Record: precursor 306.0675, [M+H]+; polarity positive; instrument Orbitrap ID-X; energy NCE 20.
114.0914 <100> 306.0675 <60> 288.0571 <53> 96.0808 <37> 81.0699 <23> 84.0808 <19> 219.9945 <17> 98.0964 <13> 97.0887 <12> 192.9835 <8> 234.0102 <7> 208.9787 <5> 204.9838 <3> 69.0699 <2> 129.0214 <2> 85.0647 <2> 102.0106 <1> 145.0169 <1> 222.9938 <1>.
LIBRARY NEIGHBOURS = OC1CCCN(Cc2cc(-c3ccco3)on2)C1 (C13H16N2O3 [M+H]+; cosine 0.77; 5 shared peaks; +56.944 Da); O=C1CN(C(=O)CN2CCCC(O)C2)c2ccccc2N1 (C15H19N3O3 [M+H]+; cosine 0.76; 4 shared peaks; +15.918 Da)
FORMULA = C11H16ClN3O3S
FRAGMENTS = 288.0571 C11H15ClN3O2S+, 114.0914 C6H12NO+, 96.0808 C6H10N+
SMILES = Nc1ncc(Cl)cc1S(=O)(=O)N1CCCC(O)CC1
